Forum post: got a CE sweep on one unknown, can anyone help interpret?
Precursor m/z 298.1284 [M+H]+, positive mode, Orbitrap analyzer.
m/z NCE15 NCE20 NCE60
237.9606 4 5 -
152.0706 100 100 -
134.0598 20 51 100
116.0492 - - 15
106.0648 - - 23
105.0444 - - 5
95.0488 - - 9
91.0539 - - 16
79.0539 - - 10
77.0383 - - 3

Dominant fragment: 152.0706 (C8H10NO2+) at low energy, 134.0598 (C8H8NO+) at high energy.
- Fragment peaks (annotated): 152.0706 C8H10NO2+; 134.0598 C8H8NO+; 116.0492 C8H6N+; 106.0648 C7H8N+; 91.0539 C7H7+
- Elemental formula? C14H19NO6
- SMILES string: CNc1ccccc1C(=O)OC1OC(C)C(O)C(O)C1O
